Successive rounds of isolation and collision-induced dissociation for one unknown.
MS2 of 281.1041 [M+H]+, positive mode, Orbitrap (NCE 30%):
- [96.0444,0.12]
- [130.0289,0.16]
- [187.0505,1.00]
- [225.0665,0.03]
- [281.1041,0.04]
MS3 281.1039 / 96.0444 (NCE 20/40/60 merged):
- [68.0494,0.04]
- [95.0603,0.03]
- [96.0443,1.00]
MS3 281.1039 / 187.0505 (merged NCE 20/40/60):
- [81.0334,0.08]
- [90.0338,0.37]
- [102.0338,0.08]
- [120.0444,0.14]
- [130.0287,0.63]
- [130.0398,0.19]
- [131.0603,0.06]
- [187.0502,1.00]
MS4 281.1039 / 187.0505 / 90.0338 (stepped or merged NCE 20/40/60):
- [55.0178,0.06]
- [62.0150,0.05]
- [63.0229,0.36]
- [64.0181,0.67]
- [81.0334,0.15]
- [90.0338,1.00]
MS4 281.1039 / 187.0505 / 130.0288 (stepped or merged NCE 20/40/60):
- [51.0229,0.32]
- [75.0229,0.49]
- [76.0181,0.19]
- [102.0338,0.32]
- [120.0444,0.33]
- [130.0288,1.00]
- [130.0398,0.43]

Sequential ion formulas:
C15H13N4O2+, minus C5H6N2 gives C10H7N2O2+, minus C4H3NO2 gives C6H4N+
C15H13N4O2+, minus C5H6N2 gives C10H7N2O2+, minus C2H3NO gives C8H4NO+
Question: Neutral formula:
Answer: C15H12N4O2
Question: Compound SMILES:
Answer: Cc1noc(-c2ccccc2C(=O)Nc2ccncc2)n1
